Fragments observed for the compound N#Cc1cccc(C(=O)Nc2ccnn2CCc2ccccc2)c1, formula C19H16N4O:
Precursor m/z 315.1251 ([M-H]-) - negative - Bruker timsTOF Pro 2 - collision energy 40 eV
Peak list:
#1 m/z = 102.0357; height = 16; ion = C7H4N-
#2 m/z = 108.0210; height = 100; ion = C4H2N3O-
#3 m/z = 211.0627; height = 18; ion = C11H7N4O-
Ion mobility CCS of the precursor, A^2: 176.5
